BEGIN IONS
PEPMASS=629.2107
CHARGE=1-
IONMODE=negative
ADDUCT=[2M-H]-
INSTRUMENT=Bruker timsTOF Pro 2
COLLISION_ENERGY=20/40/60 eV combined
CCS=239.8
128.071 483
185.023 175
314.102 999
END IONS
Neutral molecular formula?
C15H16F3NO3
Deduced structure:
O=C(O)C1CCCN(C(=O)Cc2ccc(C(F)(F)F)cc2)C1
